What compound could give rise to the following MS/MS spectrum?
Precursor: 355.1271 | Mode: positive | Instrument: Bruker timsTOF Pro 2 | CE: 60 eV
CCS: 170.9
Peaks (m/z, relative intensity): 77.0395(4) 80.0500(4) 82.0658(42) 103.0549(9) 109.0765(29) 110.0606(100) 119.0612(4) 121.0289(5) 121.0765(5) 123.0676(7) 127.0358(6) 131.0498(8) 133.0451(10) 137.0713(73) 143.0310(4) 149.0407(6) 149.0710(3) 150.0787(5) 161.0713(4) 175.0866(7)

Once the [M+H]+ adduct is accounted for, M = 355.1271 - 1.0073 = 354.1198 Da.
Mass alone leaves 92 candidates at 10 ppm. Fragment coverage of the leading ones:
C12H15FN8O4 -0.6 ppm, 100%
C17H17F3N2O3 +2.0 ppm, 100%
C13H19N6O4P -2.0 ppm, 100%
C14H19ClN6O3 -2.5 ppm, 100%
C15H14N8O3 +2.6 ppm, 100%
On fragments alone C17H17F3N2O3 and C15H14N8O3 are a draw. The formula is C17H17F3N2O3 (+2.0 ppm, RDBE 9).
The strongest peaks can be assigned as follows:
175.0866 C10H11N2O+, loss of C7H7F3O2
137.0713 C7H9N2O+, loss of C10H9F3O2
127.0358 C7H5F2+, loss of C10H13FN2O3
121.0765 C7H9N2+, loss of C10H9F3O3
109.0765 C6H9N2+, loss of C11H9F3O3
The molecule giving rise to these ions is O=c1c2c(ncn1CC(O)COc1ccccc1C(F)(F)F)CCC2 (C17H17F3N2O3).
Stereo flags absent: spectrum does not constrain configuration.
